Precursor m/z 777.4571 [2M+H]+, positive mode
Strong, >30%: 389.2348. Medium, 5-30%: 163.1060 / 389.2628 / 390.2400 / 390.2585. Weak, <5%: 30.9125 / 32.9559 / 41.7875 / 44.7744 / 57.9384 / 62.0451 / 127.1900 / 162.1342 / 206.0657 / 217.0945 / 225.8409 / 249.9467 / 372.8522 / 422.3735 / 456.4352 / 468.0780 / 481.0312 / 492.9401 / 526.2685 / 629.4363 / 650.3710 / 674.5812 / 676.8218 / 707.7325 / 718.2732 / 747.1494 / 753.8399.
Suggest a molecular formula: C24H28N4O. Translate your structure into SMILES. c1(N2CCC(C3CCCCCN3C(=O)c3ccccc3)CC2)ccc(C#N)cn1. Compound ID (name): 6-[4-(1-benzoylazepan-2-yl)piperidin-1-yl]pyridine-3-carbonitrile. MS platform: Bruker timsTOF Pro 2. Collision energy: stepped 20/40/60 eV. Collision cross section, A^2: 281.2.
